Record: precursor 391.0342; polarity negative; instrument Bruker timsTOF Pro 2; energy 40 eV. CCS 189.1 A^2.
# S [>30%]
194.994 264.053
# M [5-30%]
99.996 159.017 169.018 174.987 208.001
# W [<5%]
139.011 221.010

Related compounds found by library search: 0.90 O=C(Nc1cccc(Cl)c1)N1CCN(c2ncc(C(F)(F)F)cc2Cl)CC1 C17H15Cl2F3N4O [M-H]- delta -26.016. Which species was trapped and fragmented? [M-H]-. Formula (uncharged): C15H13Cl2F3N4O. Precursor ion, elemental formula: C15H12Cl2F3N4O-. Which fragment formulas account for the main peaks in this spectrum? 264.053 C10H10ClF3N3-; 194.994 C6H3ClF3N2-; 169.018 C7H6ClN2O-. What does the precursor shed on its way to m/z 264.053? C5H2ClNO. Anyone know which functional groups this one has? amide, pyridine, piperazine, trifluoromethyl, aryl chloride. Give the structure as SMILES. O=C(c1cc(Cl)c[nH]1)N1CCN(c2ncc(C(F)(F)F)cc2Cl)CC1.
